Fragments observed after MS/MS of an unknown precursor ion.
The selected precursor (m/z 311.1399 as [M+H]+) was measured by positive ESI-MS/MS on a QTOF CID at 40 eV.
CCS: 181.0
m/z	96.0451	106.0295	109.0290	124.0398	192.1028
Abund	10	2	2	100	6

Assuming [M+H]+, what neutral mass results? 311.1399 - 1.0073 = 310.1326 Da.
Against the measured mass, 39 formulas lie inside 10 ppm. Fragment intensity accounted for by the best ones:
C11H18N8OS +0.6 ppm, 100%
C15H19FN2O4 -0.8 ppm, 100%
C18H18N2O3 +2.8 ppm, 100%
C13H19ClN6O +5.6 ppm, 100%
Equal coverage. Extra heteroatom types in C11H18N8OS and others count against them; C18H18N2O3 stands (+2.8 ppm, RDBE 11).
Given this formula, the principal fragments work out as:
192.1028 C11H14NO2+, loss of C7H5NO
124.0398 C6H6NO2+, loss of C12H13NO
96.0451 C5H6NO+, loss of C13H13NO2
We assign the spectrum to 3-[(3-cyanophenoxy)methyl]-N-cyclopentylfuran-2-carboxamide, formula C18H18N2O3, SMILES N#Cc1cccc(OCc2ccoc2C(=O)NC2CCCC2)c1.
